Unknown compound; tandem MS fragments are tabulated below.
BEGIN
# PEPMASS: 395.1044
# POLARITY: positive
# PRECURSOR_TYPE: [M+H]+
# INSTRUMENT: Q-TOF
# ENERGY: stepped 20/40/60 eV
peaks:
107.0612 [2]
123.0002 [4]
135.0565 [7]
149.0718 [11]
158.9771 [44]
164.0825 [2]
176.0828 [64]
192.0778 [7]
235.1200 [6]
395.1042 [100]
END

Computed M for [M+H]+: 395.1044 - 1.0073 = 394.0971
Taking C18H20Cl2N4O2 from the 194 candidates at 10 ppm (+2.0 ppm error, RDBE 10).
Candidate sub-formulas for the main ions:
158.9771 C7H5Cl2+, loss of C11H16N4O2
149.0718 C8H9N2O+, loss of C10H12Cl2N2O
123.0002 C7H4Cl+, loss of C11H17ClN4O2
Bond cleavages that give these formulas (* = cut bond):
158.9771 *Cc1ccc(Cl)c(Cl)c1
149.0718 *c1nc(*)c2c(C)c(C)oc2n1
Candidate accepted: N(CCO)(Cc1ccc(Cl)c(Cl)c1)Cc1nc(N)c2c(C)c(C)oc2n1, C18H20Cl2N4O2.
